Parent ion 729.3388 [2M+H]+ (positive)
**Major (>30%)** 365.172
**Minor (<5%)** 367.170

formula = C19H20N6O2
instrument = Bruker timsTOF Pro 2
collision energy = 20 eV
ccs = 260.1
